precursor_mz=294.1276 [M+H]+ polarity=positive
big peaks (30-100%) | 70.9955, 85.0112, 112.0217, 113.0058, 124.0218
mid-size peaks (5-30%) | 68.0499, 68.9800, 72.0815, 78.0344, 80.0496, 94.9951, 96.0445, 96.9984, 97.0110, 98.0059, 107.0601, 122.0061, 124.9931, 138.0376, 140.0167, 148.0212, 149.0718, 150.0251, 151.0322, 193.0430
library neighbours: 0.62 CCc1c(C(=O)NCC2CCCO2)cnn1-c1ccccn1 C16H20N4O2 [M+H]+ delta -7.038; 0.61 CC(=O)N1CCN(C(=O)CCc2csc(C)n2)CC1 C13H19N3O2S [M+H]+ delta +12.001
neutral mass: 293.1198
candidate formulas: C14H19N3O2S (+1.8 ppm), C9H14F3N7O (-3.0 ppm), C11H17F2N3O4 (+5.5 ppm), C15H20NO3P (+7.7 ppm), C16H17F2NO2 (-8.2 ppm); 28 CHNOPSFCl formulas within 10 ppm
formula: C14H19N3O2S
rdbe: 7
smiles: CC(=O)N(CCc1nc(-c2cnoc2C)cs1)C(C)C
instrument: Bruker timsTOF Pro 2
collision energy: 60 eV
ccs: 167.8
